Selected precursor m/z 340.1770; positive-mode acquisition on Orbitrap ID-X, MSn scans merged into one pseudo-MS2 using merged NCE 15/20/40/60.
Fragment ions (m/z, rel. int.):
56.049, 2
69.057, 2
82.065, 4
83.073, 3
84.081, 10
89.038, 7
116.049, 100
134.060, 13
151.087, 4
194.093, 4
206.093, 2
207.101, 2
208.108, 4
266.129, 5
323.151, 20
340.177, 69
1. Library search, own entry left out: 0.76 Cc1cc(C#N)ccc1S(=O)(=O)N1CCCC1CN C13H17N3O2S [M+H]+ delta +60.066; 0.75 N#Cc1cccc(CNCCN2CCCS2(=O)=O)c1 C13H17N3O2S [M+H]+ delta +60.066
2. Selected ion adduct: [M+H]+
3. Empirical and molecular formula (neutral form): C18H21N5O2
4. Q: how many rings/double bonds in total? 11
5. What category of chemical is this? Benzonitriles
6. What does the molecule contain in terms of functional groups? primary amine, nitrile, benzene ring, piperidine, pyrimidine
7. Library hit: Alogliptin
8. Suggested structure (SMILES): Cn1c(=O)cc(N2CCCC(N)C2)n(Cc2ccccc2C#N)c1=O
